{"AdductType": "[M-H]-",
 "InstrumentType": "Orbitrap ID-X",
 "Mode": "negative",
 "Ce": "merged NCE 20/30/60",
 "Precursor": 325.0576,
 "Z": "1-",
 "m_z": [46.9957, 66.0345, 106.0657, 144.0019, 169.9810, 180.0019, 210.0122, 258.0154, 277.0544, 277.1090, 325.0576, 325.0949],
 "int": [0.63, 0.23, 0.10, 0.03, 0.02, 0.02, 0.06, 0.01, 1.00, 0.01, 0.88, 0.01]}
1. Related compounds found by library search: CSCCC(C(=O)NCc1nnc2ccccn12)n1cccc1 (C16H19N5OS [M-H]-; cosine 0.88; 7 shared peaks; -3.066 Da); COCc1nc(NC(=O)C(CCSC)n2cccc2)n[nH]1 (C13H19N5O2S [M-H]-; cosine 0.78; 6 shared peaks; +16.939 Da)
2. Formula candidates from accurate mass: C15H16ClFN2OS (-2.2 ppm), C16H14N4S2 (-3.4 ppm), C10H13F3N4O3S (-3.6 ppm), C10H18F4O3S2 (+4.7 ppm); 46 CHNOPSFCl formulas within 5 ppm
3. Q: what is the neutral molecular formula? C15H16ClFN2OS
4. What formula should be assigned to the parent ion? C15H15ClFN2OS-
5. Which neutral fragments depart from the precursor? CH4S (methanethiol) to 277.0544
6. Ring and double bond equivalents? 8
7. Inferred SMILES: Clc1cc(NC(=O)C(CCSC)n2cccc2)ccc1F
